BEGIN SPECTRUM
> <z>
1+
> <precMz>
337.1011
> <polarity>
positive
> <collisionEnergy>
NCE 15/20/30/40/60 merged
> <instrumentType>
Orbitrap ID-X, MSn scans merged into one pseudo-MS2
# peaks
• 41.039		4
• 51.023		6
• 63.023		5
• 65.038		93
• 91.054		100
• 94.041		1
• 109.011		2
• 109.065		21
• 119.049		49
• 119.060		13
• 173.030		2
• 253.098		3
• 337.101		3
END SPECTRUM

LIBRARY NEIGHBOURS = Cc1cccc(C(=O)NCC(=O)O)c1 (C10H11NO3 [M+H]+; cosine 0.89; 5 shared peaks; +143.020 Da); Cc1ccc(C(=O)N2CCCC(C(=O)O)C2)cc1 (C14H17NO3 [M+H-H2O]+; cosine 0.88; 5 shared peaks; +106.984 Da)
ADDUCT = [M+H]+
NEUTRAL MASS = 336.0932
CANDIDATE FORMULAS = C14H19F2O5P (0.0 ppm), C19H16N2O2S (+1.7 ppm), C10H20Cl2F2N4O2 (+2.0 ppm), C9H14F2N8O2S (+2.9 ppm), C10H23Cl2FN4OS (-4.6 ppm); 46 CHNOPSFCl formulas within 5 ppm
FORMULA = C19H16N2O2S
SMILES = Cc1cccc(C(=O)N2N=C(c3ccco3)CC2c2cccs2)c1
